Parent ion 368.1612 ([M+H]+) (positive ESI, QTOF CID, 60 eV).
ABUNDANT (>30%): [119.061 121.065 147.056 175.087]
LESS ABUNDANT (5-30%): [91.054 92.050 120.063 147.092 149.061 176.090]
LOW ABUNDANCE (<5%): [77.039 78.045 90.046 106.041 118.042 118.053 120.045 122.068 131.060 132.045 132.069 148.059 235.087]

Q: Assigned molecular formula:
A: C20H21N3O4
Q: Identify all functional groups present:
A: ester; amide; methoxy; benzene ring; imidazole
Q: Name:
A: methyl 4-{[2-(3-ethyl-2-oxo-2,3-dihydro-1H-1,3-benzodiazol-1-yl)acetamido]methyl}benzoate
Q: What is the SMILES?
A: c12ccccc1n(CC(=O)NCc1ccc(C(=O)OC)cc1)c(=O)n2CC
